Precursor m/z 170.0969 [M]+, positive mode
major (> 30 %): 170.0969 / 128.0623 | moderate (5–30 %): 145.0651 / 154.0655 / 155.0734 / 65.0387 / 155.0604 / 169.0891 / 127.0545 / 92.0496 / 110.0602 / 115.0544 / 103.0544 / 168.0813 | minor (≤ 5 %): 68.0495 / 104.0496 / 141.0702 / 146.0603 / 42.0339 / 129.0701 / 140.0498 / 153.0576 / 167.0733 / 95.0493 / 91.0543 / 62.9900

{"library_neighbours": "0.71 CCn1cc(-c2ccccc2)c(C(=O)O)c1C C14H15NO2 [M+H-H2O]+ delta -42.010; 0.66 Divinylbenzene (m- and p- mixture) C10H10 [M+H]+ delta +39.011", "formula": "C12H12N+", "class": "Organoheterocyclic compounds > Pyridines and derivatives > Phenylpyridines", "smiles": "C[n+]1ccc(-c2ccccc2)cc1", "name": "Cyperquat", "instrument": "Orbitrap ID-X", "collision_energy": "60% (normalized)"}
